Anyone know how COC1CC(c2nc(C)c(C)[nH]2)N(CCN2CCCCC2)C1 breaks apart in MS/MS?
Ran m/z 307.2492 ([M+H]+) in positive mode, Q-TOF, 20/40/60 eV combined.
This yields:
DOMINANT, above 30% of base peak: 112.1127 / 128.1076 / 211.1809 / 307.2503 | INTERMEDIATE, 5-30%: 96.0814 / 97.0770 / 98.0969 / 147.0925 / 179.1550 / 222.1603 | MINOR, below 5%: 84.0813 / 110.0970 / 126.0916 / 179.1186
CCS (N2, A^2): 172.4
